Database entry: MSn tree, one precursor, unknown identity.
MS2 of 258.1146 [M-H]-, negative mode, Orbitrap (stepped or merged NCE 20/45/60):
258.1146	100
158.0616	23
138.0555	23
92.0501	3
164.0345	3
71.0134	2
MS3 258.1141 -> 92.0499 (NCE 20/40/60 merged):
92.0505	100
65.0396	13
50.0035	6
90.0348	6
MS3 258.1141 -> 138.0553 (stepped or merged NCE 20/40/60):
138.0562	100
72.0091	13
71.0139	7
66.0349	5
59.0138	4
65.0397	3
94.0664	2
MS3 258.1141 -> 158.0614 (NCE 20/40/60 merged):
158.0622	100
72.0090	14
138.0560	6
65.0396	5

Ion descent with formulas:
C12H17FNO4- -(C6H11FO4)-> C6H6N-
C12H17FNO4- -(C5H9FO2)-> C7H8NO2-
C12H17FNO4- -(C2H9FO3)-> C10H8NO-
What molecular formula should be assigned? C12H18FNO4
Write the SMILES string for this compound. CC(C)(C)OC(=O)N1C2CC(F)C(C2)C1C(=O)O
